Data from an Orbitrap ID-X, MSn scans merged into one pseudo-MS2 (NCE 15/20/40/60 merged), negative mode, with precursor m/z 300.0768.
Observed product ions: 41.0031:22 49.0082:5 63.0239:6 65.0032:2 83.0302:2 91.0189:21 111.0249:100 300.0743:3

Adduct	[M-H]-
Formula	C13H11F4N3O
Groups	benzene ring; pyrimidine; trifluoromethyl; aryl fluoride
Smiles	Fc1ccc(OCCNc2cc(C(F)(F)F)ncn2)cc1
